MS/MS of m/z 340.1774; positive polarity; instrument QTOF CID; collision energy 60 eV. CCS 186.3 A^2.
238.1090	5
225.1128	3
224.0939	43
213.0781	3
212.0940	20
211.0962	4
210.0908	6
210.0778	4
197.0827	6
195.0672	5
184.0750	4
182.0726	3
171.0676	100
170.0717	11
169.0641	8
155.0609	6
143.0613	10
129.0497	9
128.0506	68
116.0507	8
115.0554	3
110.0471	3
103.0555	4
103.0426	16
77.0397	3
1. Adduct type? [M+H]+
2. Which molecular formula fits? C18H21N5O2
3. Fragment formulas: 238.1090 C13H12N5+; 224.0939 C12H10N5+; 212.0940 C11H10N5+; 197.0827 C11H9N4+; 195.0672 C11H7N4+
4. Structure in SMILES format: c1(NCC(O)COCC2CC2)cc(-c2ccccc2)nc2ncnn12
5. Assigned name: 1-(cyclopropylmethoxy)-3-({5-phenyl-[1,2,4]triazolo[1,5-a]pyrimidin-7-yl}amino)propan-2-ol
